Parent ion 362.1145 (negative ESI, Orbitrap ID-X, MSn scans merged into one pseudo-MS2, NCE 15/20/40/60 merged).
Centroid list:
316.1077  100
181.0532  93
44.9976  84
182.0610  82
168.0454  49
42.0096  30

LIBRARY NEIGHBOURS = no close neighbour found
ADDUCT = [M+HCOO]-
FORMULA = C19H15N3O2
